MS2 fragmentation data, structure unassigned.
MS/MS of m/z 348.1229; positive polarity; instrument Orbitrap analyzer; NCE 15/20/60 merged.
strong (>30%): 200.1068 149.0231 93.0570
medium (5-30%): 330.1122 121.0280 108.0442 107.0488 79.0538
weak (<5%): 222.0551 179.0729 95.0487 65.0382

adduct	[M+H]+
precursor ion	C21H18NO4+
fragments	330.1122 C21H16NO3+, 200.1068 C13H14NO+, 149.0231 C8H5O3+, 121.0280 C7H5O2+, 108.0442 C6H6NO+, 107.0488 C7H7O+, 93.0570 C6H7N+, 79.0538 C6H7+
neutral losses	H2O (water) to 330.1122
formula	C21H17NO4
groups	carboxylic acid; amide; benzene ring
smiles	c1cc(NC(=O)c2ccccc2C(=O)O)ccc1Oc1ccc(C)cc1
